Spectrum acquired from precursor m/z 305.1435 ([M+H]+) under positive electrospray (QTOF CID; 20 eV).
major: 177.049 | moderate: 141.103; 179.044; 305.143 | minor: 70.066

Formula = C15H20N4OS
Smiles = c12nc(C3CC3)c(CN3CCCC3C(=O)NC)n1ccs2
Name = 1-({6-cyclopropylimidazo[2,1-b][1,3]thiazol-5-yl}methyl)-N-methylpyrrolidine-2-carboxamide
